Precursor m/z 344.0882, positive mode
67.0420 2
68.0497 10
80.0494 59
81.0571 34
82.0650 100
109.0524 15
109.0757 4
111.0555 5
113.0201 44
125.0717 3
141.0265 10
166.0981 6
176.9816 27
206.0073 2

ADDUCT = [M+H]+
NEUTRAL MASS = 343.0802
CANDIDATE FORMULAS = C14H15F2N3O3S (+2.1 ppm), C8H17F4N3O5S (-4.6 ppm), C15H22NO2PS2 (-5.9 ppm), C12H19ClFNO7 (-7.2 ppm), C10H18ClN3O8 (+7.8 ppm); 92 CHNOPSFCl formulas within 10 ppm
FORMULA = C14H15F2N3O3S
SMILES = Cc1noc(C2CCN(S(=O)(=O)c3ccc(F)c(F)c3)CC2)n1
NAME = 1-(3,4-difluorobenzenesulfonyl)-4-(3-methyl-1,2,4-oxadiazol-5-yl)piperidine
INSTRUMENT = Bruker timsTOF Pro 2
COLLISION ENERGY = 40 eV
CCS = 168.7
